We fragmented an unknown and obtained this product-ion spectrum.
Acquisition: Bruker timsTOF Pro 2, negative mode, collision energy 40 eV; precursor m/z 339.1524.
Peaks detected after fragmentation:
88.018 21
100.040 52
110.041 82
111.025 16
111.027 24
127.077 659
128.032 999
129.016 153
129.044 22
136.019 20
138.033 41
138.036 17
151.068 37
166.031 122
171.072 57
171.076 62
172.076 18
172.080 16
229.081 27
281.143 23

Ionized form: [M-H]-
What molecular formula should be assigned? C17H22F2N2O3
Suggested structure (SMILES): O=C(COc1cc(F)ccc1F)NCCNC(=O)C1CCCCC1
